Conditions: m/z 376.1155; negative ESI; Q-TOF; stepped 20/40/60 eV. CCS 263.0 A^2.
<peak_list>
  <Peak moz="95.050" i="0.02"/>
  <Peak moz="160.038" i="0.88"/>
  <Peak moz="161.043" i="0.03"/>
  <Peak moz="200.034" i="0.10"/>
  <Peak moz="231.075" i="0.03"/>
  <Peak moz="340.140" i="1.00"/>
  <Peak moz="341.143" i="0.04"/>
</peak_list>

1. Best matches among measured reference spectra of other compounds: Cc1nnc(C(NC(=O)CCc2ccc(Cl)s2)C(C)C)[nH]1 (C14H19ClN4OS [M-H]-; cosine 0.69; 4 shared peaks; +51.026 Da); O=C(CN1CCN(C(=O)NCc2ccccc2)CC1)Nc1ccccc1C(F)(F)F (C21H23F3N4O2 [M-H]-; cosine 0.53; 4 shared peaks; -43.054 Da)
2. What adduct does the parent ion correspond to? [M+Cl]-
3. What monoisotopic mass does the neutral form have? 341.1463
4. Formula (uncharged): C15H18F3N5O
5. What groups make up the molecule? amide; tertiary amine; benzene ring; trifluoromethyl
6. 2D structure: Cc1nnc(CN(C)CC(=O)Nc2cccc(C(F)(F)F)c2)n1C
7. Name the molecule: 2-{[(4,5-dimethyl-4H-1,2,4-triazol-3-yl)methyl](methyl)amino}-N-[3-(trifluoromethyl)phenyl]acetamide
